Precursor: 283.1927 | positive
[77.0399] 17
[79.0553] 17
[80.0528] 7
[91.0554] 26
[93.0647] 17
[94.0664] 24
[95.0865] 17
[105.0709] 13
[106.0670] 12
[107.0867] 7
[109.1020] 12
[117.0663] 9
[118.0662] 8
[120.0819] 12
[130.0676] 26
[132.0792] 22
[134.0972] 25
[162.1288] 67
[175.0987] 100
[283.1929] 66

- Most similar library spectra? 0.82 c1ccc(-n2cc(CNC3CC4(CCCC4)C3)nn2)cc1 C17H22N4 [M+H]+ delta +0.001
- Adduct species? [M+H]+
- Uncharged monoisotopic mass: 282.1844
- Possible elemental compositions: C17H22N4 (+3.5 ppm), C11H24F2N4O2 (-4.6 ppm), C7H20F2N10 (+4.9 ppm), C12H28FN2O2P (-6.4 ppm), C14H28F2OS (+9.0 ppm); 12 CHNOPSFCl formulas within 10 ppm
- Determine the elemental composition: C17H22N4
- Key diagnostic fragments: 77.0399 = phenyl
- Structure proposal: c1ccc(-n2cc(CNC3CCC4(CC3)CC4)nn2)cc1
- Compound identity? N-[(1-phenyl-1H-1,2,3-triazol-4-yl)methyl]spiro[2.5]octan-6-amine
- Instrument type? Bruker timsTOF Pro 2
- Energy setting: 20/40/60 eV combined
- Collision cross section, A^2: 175.1
